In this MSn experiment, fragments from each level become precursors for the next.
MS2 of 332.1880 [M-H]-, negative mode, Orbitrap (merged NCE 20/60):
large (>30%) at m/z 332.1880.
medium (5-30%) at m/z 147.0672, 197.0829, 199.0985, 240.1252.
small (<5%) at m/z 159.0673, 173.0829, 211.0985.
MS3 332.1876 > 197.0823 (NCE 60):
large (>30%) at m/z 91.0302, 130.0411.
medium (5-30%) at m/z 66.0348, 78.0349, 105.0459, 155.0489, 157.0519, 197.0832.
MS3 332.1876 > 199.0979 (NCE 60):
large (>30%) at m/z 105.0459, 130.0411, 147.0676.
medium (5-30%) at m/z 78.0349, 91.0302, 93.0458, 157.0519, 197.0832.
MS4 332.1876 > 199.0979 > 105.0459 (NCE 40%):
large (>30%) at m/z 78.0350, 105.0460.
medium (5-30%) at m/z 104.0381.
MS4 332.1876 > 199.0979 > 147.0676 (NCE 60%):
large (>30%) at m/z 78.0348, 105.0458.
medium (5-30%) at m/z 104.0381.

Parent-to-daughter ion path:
C20H22N5- -(C9H13N)-> C11H9N4-
C20H22N5- -(C9H11N)-> C11H11N4- -(C4H4)-> C7H7N4-
Give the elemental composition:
C20H23N5
Proposed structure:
Cc1cc2ncnc(N3CC4CN(Cc5ccccc5)CC4C3)c2[nH]1
